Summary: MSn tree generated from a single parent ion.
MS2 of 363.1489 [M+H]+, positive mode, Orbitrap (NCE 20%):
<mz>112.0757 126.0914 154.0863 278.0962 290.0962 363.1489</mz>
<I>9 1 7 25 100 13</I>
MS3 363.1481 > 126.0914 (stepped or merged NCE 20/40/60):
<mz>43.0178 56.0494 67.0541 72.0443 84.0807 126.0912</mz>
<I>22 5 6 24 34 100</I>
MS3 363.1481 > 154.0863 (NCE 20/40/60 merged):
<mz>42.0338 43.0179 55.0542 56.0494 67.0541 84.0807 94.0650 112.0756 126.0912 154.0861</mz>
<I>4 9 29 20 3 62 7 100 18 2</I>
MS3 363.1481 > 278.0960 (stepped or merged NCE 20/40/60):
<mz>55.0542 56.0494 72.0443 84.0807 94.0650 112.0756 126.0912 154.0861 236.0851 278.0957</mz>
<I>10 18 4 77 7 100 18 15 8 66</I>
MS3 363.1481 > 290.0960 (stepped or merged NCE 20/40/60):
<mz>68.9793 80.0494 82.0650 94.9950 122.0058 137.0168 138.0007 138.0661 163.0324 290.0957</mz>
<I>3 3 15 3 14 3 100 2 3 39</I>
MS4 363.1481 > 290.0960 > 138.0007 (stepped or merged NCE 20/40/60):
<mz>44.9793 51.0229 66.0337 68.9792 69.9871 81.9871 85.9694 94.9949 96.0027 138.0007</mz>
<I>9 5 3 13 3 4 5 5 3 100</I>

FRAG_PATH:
C17H23N4O3S+ -(C10H11N3O2S)-> C7H12NO+
C17H23N4O3S+ -(C4H7NO)-> C13H16N3O2S+
C17H23N4O3S+ -(C3H7NO)-> C14H16N3O2S+ -(C8H12N2O)-> C6H4NOS+
1. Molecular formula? C17H22N4O3S
2. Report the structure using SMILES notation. CCC(=O)NCc1ccc(-c2noc(C3CCN(C(C)=O)CC3)n2)s1
3. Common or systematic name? N-({5-[5-(1-ACETYLPIPERIDIN-4-YL)-1,2,4-OXADIAZOL-3-YL]THIOPHEN-2-YL}METHYL)PROPANAMIDE
